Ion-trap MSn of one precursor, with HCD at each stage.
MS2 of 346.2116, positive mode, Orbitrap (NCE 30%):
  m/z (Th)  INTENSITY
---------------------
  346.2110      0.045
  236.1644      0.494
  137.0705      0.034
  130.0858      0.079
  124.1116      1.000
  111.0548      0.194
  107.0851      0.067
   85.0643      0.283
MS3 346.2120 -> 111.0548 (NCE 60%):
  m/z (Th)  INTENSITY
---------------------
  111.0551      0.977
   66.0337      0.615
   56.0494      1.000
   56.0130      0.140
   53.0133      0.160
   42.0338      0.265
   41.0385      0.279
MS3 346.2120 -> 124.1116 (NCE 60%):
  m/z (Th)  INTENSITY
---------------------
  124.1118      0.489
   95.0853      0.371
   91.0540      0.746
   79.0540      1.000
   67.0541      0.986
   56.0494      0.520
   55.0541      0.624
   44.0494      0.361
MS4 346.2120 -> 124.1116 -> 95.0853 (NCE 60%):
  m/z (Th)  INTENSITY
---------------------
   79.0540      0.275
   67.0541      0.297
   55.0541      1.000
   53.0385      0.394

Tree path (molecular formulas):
C19H28N3O3+ -(C14H21NO2)-> C5H7N2O+
C19H28N3O3+ -(C11H14N2O3)-> C8H14N+ -(CH3N)-> C7H11+
Precursor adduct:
[M+H]+
Formula:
C19H27N3O3
Canonical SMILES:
Cc1cnc(OCC23CCCC2CN(C(=O)C2CCCCO2)C3)nc1
Name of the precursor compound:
5-methyl-2-{[2-(oxane-2-carbonyl)-octahydrocyclopenta[c]pyrrol-3a-yl]methoxy}pyrimidine
